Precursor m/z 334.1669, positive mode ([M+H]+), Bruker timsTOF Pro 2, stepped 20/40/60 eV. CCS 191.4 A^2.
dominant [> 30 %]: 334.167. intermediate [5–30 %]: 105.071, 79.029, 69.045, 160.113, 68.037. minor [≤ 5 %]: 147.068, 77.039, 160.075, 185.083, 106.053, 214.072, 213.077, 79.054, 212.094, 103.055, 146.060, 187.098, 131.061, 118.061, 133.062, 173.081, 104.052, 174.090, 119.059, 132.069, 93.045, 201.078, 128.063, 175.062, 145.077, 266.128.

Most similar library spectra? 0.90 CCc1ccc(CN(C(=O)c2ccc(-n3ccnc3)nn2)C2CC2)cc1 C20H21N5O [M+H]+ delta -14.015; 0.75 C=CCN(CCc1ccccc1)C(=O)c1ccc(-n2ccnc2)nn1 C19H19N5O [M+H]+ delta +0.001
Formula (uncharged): C19H19N5O
Can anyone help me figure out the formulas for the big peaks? 105.071 C8H9+, 79.029 C4H3N2+, 69.045 C3H5N2+
Total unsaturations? 13
So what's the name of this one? N-cyclopropyl-6-(1H-imidazol-1-yl)-N-[(3-methylphenyl)methyl]pyridazine-3-carboxamide
Structure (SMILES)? n1nc(C(=O)N(Cc2cccc(C)c2)C2CC2)ccc1-n1ccnc1
